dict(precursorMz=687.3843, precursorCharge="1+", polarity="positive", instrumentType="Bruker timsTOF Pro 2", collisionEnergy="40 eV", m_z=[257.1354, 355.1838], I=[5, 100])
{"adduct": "[2M+Na]+", "formula": "C16H24N6O2", "rdbe": "8"}
